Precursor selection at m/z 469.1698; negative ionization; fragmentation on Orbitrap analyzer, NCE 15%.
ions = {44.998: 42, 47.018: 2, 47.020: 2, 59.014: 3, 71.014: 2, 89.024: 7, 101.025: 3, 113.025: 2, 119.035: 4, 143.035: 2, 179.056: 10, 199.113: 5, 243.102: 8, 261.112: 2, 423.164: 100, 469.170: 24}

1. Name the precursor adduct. [M+HCOO]-
2. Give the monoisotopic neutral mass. 424.1733
3. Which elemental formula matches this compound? C21H28O9
4. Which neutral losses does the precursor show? CH2O2 (formic acid from the adduct) to 423.164
5. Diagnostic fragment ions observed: 59.014 = acetate or sugar cross-ring ion
6. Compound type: Organooxygen compounds / Carbohydrates and carbohydrate conjugates
7. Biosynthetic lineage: Terpenoids > Sesquiterpenoids
8. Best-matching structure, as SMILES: O1C(=O)C(C)C2CCC(C)=C3C(=O)C=C(COC4OC(CO)C(O)C(O)C4O)C3C12
9. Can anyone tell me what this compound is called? Crepidiaside B
10. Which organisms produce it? Cichorium intybus, Cichorium endivia and 7 more
